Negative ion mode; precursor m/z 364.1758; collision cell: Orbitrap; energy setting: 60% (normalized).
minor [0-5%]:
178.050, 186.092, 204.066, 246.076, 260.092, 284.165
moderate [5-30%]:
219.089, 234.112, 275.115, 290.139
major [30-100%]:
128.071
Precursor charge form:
[M-H]-
Write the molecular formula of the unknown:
C19H27NO6
Which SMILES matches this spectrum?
CCC(C(=O)N1CCCCC1C(=O)O)c1cc(OC)c(OC)c(OC)c1
